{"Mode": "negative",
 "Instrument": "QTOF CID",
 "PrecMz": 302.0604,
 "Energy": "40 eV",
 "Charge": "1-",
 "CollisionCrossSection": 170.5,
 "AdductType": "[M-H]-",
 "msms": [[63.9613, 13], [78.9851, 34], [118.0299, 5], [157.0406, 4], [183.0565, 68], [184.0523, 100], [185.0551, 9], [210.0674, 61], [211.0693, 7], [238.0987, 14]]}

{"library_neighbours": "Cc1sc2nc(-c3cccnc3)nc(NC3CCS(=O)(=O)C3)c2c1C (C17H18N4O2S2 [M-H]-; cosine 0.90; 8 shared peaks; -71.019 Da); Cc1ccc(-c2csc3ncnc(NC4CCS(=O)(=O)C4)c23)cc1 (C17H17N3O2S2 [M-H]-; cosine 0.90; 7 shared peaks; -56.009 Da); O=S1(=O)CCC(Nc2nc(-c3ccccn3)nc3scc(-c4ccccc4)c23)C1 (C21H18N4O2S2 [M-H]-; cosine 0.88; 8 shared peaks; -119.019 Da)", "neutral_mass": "303.0678", "formula": "C14H13N3O3S", "smiles": "O=S1(=O)CCC(Nc2ncnc3c2oc2ccccc23)C1"}
